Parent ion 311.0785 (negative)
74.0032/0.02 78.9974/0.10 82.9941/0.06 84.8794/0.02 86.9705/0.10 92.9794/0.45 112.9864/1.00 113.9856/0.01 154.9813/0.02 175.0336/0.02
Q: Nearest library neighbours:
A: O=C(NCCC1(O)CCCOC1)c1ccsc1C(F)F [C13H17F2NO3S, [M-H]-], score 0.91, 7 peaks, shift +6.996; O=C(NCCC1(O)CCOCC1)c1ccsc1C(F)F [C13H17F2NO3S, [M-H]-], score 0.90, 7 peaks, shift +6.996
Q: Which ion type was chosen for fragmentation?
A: [M-H]-
Q: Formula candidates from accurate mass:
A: C13H14F2N4OS (+0.4 ppm), C12H16ClF3N2O2 (+1.7 ppm), C13H11F3N4O2 (+7.6 ppm); 57 CHNOPSFCl formulas within 10 ppm
Q: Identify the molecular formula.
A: C13H14F2N4OS
Q: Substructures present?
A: amide; thiophene
Q: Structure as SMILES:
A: Cc1nc2n(n1)CC(NC(=O)c1ccsc1C(F)F)CC2
Q: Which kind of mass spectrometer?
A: Bruker timsTOF Pro 2
Q: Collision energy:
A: 60 eV
Q: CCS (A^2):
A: 183.3
